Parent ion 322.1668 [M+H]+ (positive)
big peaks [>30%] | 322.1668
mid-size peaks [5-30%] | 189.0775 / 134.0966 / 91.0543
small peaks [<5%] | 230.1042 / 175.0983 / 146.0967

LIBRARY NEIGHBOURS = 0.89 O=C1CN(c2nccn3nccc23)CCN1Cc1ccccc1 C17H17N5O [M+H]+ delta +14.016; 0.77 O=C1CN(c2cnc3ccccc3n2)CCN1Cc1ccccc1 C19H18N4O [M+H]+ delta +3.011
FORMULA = C18H19N5O
SMILES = Cn1c(N2CCN(Cc3ccccc3)C(=O)C2)nc2cccnc21
INSTRUMENT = Orbitrap ID-X
COLLISION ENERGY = NCE 20%
